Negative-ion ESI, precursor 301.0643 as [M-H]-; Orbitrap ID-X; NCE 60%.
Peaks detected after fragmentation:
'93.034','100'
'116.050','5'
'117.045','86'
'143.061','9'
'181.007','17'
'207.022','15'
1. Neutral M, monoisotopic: 302.0725
2. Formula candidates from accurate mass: C10H14F4N2O2S (+1.2 ppm), C8H11FN8O2S (+2.0 ppm), C15H14N2O3S (-3.1 ppm), C13H8F2N6O (-3.9 ppm), C15H11FN2O4 (+4.3 ppm); 30 CHNOPSFCl formulas within 5 ppm
3. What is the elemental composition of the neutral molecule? C15H14N2O3S
4. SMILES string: O=S(=O)(CCOc1ccccc1)c1nc2ccccc2[nH]1
